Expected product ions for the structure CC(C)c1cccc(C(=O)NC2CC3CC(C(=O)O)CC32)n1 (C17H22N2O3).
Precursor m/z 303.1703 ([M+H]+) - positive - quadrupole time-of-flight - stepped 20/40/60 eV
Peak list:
30-100%: 303.1711 [C17H23N2O3+] 165.1031 [C9H13N2O+] 120.0813 [C8H10N+] 93.0703 [C7H9+] 91.0546 [C7H7+] 77.0386 [C6H5+]. 5-30%: 285.1608 [C17H21N2O2+] 257.1658 [C16H21N2O+] 148.0762 [C9H10NO+] 147.0920 [C9H11N2+] 121.0652 [C8H9O+] 111.0808 [C7H11O+].
